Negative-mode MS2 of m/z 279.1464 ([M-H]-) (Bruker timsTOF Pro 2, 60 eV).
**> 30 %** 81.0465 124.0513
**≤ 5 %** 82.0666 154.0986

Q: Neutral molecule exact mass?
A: 280.1535
Q: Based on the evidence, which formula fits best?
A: C13H20N4O3
Q: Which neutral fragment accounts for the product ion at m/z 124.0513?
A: C8H13NO2
Q: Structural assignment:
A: O=c1nc(NC(=O)C(CC(C)C)NC(C)=O)cc(C)[nH]1
Q: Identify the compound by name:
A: (2S)-2-acetamido-4-methyl-N-(6-methyl-2-oxo-1,2-dihydropyrimidin-4-yl)pentanamide
